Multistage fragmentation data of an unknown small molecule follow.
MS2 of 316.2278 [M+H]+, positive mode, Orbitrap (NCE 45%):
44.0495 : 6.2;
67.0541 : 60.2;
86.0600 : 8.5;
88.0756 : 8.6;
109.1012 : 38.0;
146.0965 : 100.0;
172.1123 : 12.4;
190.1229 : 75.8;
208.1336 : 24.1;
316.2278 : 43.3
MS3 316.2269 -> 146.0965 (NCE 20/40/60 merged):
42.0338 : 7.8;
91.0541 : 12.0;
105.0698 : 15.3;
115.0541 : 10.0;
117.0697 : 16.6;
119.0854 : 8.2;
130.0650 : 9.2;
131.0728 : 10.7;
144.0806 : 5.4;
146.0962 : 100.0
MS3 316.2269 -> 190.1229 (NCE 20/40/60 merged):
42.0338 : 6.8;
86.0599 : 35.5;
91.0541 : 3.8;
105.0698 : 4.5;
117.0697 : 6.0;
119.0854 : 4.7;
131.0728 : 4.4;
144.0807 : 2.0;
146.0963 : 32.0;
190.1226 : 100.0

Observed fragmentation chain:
C20H30NO2+ -(C10H18O2)-> C10H12N+
C20H30NO2+ -(C8H14O)-> C12H16NO+
{"formula": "C20H29NO2", "class": "Organoheterocyclic compounds / Tetrahydroisoquinolines", "smiles": "OC(COCC1CC2CCC1C2)CN1CCc2ccccc2C1"}
